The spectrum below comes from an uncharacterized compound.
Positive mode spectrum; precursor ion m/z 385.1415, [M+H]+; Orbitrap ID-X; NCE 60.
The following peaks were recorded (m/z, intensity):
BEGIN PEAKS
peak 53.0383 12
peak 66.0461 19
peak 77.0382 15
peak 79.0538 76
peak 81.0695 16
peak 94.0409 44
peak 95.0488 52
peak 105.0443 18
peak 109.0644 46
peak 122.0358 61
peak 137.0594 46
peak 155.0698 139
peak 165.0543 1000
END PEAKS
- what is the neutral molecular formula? C17H24N2O6S
- Compound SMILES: COc1ccc(C(=O)NCCC(=O)NC(CCSC)C(=O)O)cc1OC
